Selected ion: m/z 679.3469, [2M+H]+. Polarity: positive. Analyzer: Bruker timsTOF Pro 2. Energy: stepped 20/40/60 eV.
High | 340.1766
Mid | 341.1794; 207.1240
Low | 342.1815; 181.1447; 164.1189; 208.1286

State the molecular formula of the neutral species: C18H21N5O2. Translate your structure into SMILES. C1(NC(=O)Cc2noc3ccccc23)CCc2nnc(C(C)C)n2C1.
